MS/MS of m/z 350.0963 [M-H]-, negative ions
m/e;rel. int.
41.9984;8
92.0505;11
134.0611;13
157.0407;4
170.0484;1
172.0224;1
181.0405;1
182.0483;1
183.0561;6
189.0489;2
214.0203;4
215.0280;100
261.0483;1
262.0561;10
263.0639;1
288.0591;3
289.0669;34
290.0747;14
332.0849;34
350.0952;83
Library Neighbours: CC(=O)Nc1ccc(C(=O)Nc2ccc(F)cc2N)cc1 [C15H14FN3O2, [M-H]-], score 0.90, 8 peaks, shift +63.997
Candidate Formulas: C16H21ClF3NS (+0.1 ppm), C14H18ClN7S (+0.8 ppm), C19H17N3O2S (-1.6 ppm), C9H22ClN3O9 (-2.5 ppm); 44 CHNOPSFCl formulas within 5 ppm
Formula: C19H17N3O2S
Fragments: 332.0849 C19H14N3OS-; 290.0747 C17H12N3S-; 215.0280 C11H7N2OS-; 134.0611 C8H8NO-; 92.0505 C6H6N-
Diagnostic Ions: 41.9984 = cyanate
Smiles: CC(=O)Nc1ccc(C(=O)Nc2cc(-c3cccs3)ccc2N)cc1
Instrument: Orbitrap ID-X, MSn scans merged into one pseudo-MS2
Collision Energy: NCE 20/40/45/60 merged
